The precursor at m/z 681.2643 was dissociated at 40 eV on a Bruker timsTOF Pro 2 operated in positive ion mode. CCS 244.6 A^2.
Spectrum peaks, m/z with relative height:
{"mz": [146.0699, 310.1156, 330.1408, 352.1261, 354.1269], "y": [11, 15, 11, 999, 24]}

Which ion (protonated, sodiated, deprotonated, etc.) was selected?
[2M+Na]+
What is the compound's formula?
C17H19N3O4
Rings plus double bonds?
10
Assigned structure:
CC(=O)N1CCC(C)(c2nc(-c3ccc4c(c3)OCCO4)no2)C1
